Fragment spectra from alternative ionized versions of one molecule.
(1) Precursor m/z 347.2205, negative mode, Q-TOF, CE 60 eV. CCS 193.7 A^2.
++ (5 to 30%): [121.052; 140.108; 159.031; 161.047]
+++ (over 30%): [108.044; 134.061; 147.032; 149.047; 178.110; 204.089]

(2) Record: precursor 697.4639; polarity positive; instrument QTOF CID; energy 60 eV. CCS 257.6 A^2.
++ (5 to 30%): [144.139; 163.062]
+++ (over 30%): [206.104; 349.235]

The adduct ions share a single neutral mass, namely 348.2278 from 347.2205 as [M-H]-; 348.2283 from 697.4639 as [2M+H]+.
{"formula": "C17H28N6O2", "fragments": "from the [2M+H]+ precursor, 349.235 C17H29N6O2+; 206.104 C9H12N5O+; 163.062 C7H7N4O+; 144.139 C8H18NO+", "smiles": "O=C(Nc1cnc(N2CCNCC2)nc1)N1CCCC(CCO)CC1"}
